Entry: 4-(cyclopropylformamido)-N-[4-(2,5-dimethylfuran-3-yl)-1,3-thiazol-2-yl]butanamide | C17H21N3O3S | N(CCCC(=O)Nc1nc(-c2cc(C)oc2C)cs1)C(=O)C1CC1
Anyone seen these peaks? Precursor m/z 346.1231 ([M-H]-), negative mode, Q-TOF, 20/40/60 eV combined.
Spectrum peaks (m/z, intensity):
**+++, >30%** 193.044 [C9H9N2OS-],346.124 [C17H20N3O3S-]
**++, 5-30%** 151.034 [C7H7N2S-],152.072 [C8H10NO2-],159.057
**+, <5%** 124.077 [C7H10NO-]
